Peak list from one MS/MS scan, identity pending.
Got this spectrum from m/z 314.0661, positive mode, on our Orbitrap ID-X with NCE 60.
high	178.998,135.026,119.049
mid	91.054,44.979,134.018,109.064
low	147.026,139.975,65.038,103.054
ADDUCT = [M+H]+
FORMULA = C17H15NOS2
SMILES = Cc1ccccc1C(=O)NCc1cc(-c2ccsc2)cs1
